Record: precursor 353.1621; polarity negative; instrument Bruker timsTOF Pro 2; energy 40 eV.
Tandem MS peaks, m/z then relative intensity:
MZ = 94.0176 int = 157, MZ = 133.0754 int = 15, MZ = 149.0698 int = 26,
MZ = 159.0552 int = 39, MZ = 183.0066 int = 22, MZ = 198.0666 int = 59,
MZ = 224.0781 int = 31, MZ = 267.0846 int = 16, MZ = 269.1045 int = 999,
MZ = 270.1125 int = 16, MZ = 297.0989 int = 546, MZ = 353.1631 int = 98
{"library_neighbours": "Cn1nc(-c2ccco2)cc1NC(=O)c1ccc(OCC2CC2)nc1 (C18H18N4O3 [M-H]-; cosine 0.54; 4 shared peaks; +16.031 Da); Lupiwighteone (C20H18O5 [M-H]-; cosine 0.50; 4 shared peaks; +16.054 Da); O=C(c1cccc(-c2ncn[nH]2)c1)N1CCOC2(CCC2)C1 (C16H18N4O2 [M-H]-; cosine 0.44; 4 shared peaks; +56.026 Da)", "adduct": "[M-H]-", "formula": "C19H22N4O3", "smiles": "O=C(Nc1cccc(N2CCOCC2)c1)c1cnc(OCC2CC2)cn1"}
